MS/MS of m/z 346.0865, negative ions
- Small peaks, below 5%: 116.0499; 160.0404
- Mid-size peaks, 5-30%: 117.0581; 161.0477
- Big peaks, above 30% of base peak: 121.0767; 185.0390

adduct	[M-H]-
formula	C16H17N3O4S
precursor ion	C16H16N3O4S-
fragments	185.0390 C7H9N2O2S-; 161.0477 C9H7NO2-; 121.0767 C7H9N2-; 117.0581 C8H7N-; 116.0499 C8H6N-
smiles	Cn1nc(C2CC2)cc1S(=O)(=O)N1CCc2ccc(C(=O)O)cc21
instrument	Bruker timsTOF Pro 2
collision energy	40 eV
ccs	194.0
